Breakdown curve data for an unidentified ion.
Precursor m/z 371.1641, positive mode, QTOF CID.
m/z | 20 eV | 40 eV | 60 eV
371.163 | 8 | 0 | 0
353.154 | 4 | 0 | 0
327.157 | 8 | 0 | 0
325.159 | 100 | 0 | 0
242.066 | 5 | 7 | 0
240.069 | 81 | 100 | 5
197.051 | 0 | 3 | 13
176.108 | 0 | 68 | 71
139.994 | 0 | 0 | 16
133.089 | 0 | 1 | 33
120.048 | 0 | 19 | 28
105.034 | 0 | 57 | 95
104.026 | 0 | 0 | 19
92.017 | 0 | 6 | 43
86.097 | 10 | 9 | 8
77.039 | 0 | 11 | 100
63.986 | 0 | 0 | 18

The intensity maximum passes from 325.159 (C16H25N2O3S+) at low energy to 77.039 (C6H5+) at high energy.
Question: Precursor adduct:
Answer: [M+H]+
Question: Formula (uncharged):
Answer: C17H26N2O5S
Question: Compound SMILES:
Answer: CCN(CC)S(=O)(=O)c1ccc(C(=O)NC(C(=O)O)C(C)(C)C)cc1
